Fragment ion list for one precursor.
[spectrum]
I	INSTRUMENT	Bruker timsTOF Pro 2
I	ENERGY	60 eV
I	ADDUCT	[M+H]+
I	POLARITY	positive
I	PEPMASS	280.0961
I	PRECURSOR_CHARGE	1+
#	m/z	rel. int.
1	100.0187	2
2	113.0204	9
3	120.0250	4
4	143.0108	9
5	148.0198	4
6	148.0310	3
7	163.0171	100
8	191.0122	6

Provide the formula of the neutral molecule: C12H13F4NO2. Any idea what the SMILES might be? CCC(CO)NC(=O)c1ccc(F)cc1C(F)(F)F.
